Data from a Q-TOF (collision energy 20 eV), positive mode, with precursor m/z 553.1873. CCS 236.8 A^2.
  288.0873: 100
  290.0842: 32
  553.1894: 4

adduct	[2M+Na]+
neutral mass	265.0982
formula	C13H16ClN3O
fragments	288.0873 C13H16ClN3NaO+
rdbe	7
